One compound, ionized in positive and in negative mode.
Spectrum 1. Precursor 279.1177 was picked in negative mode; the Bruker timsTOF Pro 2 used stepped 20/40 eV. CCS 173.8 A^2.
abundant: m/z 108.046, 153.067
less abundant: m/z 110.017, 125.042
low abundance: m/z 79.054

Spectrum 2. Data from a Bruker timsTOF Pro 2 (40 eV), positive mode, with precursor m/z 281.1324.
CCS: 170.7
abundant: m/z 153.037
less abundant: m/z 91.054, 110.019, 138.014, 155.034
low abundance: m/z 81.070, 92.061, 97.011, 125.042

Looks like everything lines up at 280.1250 from 279.1177 as [M-H]-, 280.1251 from 281.1324 as [M+H]+ neutral.
Empirical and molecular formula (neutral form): C14H20N2O2S. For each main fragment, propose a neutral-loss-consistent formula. from the [M-H]- precursor, 153.067 C7H9N2O2-, 125.042 C7H9S-, 108.046 C6H6NO-, 79.054 C6H7-. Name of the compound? 5-ethyl-4-methyl-N-(7-oxoazepan-4-yl)thiophene-2-carboxamide. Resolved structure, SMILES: c1c(C(=O)NC2CCNC(=O)CC2)sc(CC)c1C.
